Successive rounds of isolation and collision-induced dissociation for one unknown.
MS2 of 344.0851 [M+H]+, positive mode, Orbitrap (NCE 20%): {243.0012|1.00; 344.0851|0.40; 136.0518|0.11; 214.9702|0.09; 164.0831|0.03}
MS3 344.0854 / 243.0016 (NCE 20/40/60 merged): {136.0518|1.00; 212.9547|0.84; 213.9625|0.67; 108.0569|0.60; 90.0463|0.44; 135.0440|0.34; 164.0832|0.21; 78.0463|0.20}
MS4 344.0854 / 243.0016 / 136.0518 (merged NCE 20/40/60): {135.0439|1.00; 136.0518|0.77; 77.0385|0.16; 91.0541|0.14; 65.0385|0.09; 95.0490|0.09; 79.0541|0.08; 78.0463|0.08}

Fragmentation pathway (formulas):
C15H23BrNO3+, minus C5H11NO gives C10H12BrO2+
1. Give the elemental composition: C15H22BrNO3
2. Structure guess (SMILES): CCOc1c(CNCC2CCCO2)cc(Br)cc1OC
